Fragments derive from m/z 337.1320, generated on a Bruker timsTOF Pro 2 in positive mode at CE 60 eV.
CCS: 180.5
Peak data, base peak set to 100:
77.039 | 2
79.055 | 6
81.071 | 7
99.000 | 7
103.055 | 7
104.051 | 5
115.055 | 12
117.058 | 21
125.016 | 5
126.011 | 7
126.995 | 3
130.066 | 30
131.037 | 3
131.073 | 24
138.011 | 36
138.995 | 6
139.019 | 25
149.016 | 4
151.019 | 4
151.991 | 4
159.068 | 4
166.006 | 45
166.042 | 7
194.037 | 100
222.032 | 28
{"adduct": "[M+H]+", "formula": "C17H21ClN2O3", "smiles": "O=C(NC1(CO)CCCC1)c1cc(N2CCCC2=O)ccc1Cl"}
